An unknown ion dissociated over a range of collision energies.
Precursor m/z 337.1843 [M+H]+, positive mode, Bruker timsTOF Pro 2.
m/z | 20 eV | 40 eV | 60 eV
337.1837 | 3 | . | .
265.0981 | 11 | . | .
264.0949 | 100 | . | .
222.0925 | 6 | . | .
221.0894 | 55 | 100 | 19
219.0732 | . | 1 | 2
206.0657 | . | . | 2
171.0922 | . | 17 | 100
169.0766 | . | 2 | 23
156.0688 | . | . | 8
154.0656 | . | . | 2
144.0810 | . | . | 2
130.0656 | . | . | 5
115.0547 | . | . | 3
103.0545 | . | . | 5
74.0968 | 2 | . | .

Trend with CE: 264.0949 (C13H12F2N3O+) dominant early, 171.0922 (C11H11N2+) dominant late.
Q: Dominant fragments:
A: 264.0949 C13H12F2N3O+, 221.0894 C12H11F2N2+, 171.0922 C11H11N2+, 169.0766 C11H9N2+
Q: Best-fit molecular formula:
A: C17H22F2N4O
Q: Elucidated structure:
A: CC(C)N(C)C(=O)NC(Cc1nccn1C(F)F)c1ccccc1
